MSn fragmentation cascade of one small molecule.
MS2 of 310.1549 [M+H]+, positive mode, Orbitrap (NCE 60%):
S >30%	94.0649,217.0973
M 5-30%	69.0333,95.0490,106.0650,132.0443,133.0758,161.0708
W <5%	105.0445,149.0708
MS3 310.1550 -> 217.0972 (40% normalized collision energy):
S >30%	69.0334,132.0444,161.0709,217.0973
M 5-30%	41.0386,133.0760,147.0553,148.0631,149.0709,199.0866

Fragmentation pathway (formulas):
C18H20N3O2+ -(C6H7N)-> C12H13N2O2+
Q: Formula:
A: C18H19N3O2
Q: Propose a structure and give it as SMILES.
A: N(C(=O)Nc1ccc(C)c(N2CCCC2=O)c1)c1ccccc1
